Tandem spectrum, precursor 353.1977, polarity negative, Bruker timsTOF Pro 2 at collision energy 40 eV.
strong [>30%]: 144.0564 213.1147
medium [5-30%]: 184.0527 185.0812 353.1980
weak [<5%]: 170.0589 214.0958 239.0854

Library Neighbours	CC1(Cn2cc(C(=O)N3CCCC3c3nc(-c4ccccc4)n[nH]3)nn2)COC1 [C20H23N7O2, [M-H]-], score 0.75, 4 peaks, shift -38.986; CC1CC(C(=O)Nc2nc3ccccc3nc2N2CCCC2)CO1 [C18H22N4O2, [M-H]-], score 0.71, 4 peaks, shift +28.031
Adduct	[M-H]-
Neutral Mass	354.2056
Formula	C20H26N4O2
Groups	amide, benzene ring, pyrrolidine
Smiles	O=C(CCC1CCOCC1)Nc1nc2ccccc2nc1N1CCCC1
